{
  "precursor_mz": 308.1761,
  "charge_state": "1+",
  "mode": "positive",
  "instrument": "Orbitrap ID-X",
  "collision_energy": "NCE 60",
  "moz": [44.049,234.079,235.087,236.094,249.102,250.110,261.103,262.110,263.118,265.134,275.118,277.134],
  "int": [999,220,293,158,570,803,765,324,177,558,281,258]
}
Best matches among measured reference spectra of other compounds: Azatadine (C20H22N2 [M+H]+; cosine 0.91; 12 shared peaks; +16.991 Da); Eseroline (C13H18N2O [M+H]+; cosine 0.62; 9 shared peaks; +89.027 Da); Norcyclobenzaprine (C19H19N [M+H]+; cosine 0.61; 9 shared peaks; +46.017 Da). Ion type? [M+H]+. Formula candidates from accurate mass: C11H23ClFN7 (+0.2 ppm), C19H21N3O (+1.2 ppm), C11H25N5O3S (+3.3 ppm), C18H26ClNO (-4.8 ppm); 9 CHNOPSFCl formulas within 5 ppm. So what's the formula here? C19H21N3O. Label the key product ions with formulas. 275.118 C18H15N2O+, 265.134 C17H17N2O+, 262.110 C17H14N2O+, 261.103 C17H13N2O+, 250.110 C16H14N2O+, 249.102 C16H13N2O+, 235.087 C15H11N2O+, 44.049 C2H6N+. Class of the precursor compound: Organoheterocyclic compounds / Benzazepines. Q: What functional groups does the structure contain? aldehyde; tertiary amine; benzene ring; imidazole. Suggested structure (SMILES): CN1CCC(=C2c3ccccc3CCn3c(C=O)cnc32)CC1. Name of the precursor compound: Alcaftadine.
